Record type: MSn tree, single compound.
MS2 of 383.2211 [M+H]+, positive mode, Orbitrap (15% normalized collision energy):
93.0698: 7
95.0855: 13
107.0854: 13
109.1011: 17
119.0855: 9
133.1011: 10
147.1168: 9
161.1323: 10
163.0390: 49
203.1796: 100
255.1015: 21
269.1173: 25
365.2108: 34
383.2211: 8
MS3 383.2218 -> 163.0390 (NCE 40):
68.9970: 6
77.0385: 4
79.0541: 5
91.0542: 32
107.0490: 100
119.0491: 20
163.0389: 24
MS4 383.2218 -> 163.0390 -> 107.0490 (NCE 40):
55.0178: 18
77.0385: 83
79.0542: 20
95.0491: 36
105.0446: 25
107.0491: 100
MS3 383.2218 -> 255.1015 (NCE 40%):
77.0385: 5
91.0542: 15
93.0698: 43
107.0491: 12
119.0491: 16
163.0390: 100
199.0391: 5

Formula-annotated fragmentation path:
C24H31O4+ -(C15H24O)-> C9H7O3+ -(C2O2)-> C7H7O+
C24H31O4+ -(C8H16O)-> C16H15O3+
Which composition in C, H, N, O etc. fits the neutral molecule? C24H30O4
Report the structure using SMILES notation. CC1=CCC2C(C)(C)C(O)CCC2(C)C1COc1ccc2ccc(=O)oc2c1
Name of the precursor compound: (3'alpha,5'alpha,9'xi,10'beta)-O-(3-Hydroxy-7-drimen-11-yl)umbelliferone
